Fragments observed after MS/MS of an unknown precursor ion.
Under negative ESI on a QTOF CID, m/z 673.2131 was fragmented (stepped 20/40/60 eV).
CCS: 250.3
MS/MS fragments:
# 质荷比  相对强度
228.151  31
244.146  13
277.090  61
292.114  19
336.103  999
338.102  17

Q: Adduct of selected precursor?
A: [2M-H]-
Q: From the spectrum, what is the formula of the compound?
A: C15H19N3O4S
Q: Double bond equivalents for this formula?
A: 8
Q: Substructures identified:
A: carboxylic acid, sulfonamide, benzene ring, imidazole
Q: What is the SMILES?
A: CC(C)c1nc(S(=O)(=O)NCc2cccc(C(=O)O)c2)cn1C
